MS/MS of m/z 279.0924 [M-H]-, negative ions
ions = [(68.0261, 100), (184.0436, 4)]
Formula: C12H16N4O2S
Fragments: 184.0436 C8H10NO2S-; 68.0261 C2H2N3-
Smiles: Cc1ccc(S(=O)(=O)NCCn2cncn2)cc1C
Instrument: Bruker timsTOF Pro 2
Collision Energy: 40 eV
Ccs: 166.1
